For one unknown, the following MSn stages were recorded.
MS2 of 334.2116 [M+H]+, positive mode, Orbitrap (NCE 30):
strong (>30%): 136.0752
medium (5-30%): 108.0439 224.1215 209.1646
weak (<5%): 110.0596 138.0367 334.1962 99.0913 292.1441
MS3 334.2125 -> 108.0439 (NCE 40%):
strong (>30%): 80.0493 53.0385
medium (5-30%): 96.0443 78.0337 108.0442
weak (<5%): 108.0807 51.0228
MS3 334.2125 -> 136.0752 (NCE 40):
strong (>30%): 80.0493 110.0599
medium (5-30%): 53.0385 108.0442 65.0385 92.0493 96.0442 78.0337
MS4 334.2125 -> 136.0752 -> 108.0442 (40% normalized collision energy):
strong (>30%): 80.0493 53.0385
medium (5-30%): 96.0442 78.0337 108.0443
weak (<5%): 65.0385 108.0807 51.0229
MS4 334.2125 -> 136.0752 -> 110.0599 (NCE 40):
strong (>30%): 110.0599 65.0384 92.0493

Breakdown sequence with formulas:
C18H28N3O3+ -(C12H22N2O2)-> C6H6NO+
C18H28N3O3+ -(C10H18N2O2)-> C8H10NO+ -(C2H4)-> C6H6NO+
C18H28N3O3+ -(C10H18N2O2)-> C8H10NO+ -(C2H2)-> C6H8NO+
{"formula": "C18H27N3O3", "smiles": "CCOc1ncccc1CN(C)C(=O)CC1CCN(C(C)=O)CC1", "name": "2-(1-ACETYLPIPERIDIN-4-YL)-N-[(2-ETHOXYPYRIDIN-3-YL)METHYL]-N-METHYLACETAMIDE"}
